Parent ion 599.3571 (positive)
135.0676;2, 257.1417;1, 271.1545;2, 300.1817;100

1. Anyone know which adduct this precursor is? [2M+H]+
2. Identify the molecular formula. C16H21N5O
3. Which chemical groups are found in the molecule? secondary amine, pyrrolidine, pyrimidine
4. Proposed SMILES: n1cc(C)cnc1-c1noc(C2CNCC23CCCCC3)n1
5. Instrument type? Bruker timsTOF Pro 2
6. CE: 40 eV
7. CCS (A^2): 244.6
